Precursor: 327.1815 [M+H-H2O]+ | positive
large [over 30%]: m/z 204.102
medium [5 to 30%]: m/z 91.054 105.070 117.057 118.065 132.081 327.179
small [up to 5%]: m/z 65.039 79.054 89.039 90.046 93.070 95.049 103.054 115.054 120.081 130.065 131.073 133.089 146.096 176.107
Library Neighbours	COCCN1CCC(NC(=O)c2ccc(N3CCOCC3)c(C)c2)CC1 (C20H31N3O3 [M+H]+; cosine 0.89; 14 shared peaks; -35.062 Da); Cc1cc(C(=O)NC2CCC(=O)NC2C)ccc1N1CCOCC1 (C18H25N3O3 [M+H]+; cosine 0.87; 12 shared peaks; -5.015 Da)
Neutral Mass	344.1848
Formula	C18H24N4O3
Groups	amide, alcohol, aniline nitrogen, benzene ring, morpholine, pyrazole
Smiles	Cc1cc(C(=O)NCC(O)c2ccnn2C)ccc1N1CCOCC1
Instrument	Orbitrap ID-X, MSn scans merged into one pseudo-MS2
Collision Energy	merged NCE 20/30/40/60
